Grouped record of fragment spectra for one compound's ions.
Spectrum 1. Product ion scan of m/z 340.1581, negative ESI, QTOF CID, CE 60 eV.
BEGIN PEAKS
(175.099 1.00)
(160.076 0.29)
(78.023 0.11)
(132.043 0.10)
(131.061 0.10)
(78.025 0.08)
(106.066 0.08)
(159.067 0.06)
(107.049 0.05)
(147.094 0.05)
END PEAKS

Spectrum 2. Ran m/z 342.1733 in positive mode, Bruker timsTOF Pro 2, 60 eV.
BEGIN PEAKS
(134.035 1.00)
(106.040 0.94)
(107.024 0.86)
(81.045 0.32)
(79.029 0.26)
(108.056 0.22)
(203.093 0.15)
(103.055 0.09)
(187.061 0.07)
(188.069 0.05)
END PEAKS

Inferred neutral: 341.1654 from 340.1581 as [M-H]-, 341.1660 from 342.1733 as [M+H]+
Formula: C18H20FN5O
Fragments: from the [M+H]+ precursor, 203.093 C10H11N4O+; 188.069 C9H8N4O+; 187.061 C9H7N4O+; 103.055 C8H7+
Smiles: CC(C)c1nnc2ccc(NC(=O)NCCc3cccc(F)c3)cn12
